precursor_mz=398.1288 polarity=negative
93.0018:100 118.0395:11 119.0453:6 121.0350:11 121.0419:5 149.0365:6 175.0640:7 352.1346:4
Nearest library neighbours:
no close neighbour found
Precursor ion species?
[M-H]-
Which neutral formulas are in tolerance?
C19H21N5O3S (-1.1 ppm), C24H18FN3O2 (-5.6 ppm), C19H21ClF3N3O (+8.9 ppm); 135 CHNOPSFCl formulas within 10 ppm
Molecular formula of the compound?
C19H21N5O3S
What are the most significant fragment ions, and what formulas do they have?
175.0640 C8H7N4O-; 118.0395 C6H4N3-; 93.0018 C2H5O2S-
Substructures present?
amide; sulfonamide; benzene ring; pyridine
Inferred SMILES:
C1(C(=O)NCc2nnc3ccccn23)Cc2ccccc2CN1S(=O)(=O)CC
Name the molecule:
2-(ethanesulfonyl)-N-({[1,2,4]triazolo[4,3-a]pyridin-3-yl}methyl)-1,2,3,4-tetrahydroisoquinoline-3-carboxamide
Instrument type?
Bruker timsTOF Pro 2
Which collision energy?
40 eV
Collision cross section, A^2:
196.9
